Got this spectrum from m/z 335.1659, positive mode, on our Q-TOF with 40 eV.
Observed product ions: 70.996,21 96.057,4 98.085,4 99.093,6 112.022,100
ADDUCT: [M+H]+
FORMULA: C15H22N6OS
SMILES: Cc1nc(CN2CCCN(C(=O)C(C)n3cncn3)CC2)cs1
